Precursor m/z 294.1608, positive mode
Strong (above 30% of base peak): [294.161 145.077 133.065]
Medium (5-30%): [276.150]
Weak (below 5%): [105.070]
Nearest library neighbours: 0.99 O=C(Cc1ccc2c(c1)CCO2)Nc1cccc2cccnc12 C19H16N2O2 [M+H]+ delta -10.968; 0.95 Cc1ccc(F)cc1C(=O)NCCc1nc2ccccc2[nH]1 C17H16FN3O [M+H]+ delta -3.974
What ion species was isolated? [M+H]+
MolecularFormula: C18H19N3O
What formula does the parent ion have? C18H20N3O+
Peak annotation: 276.150 C18H18N3+, 145.077 C9H9N2+, 133.065 C9H9O+
SMILES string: Cc1ccc(C)c(C(=O)NCCc2nc3ccccc3[nH]2)c1
Known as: N-[2-(1H-1,3-benzodiazol-2-yl)ethyl]-2,5-dimethylbenzamide
Instrument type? Bruker timsTOF Pro 2
Which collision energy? 20 eV
CCS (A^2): 174.9
